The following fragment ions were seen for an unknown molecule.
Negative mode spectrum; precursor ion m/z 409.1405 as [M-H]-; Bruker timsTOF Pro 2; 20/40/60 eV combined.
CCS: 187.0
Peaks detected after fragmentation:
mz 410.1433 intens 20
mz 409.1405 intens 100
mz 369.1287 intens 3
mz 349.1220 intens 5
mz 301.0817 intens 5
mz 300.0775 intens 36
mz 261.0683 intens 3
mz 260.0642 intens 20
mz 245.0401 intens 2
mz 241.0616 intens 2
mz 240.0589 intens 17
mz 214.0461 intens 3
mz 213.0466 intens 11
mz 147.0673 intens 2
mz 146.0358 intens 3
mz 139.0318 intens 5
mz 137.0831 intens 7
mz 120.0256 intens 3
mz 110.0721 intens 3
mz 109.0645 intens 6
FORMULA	C18H18F4N6O
SMILES	c1cc(F)ccc1-c1noc(C2(C(F)(F)F)CCN(Cc3n[nH]c(CC)n3)C2)n1
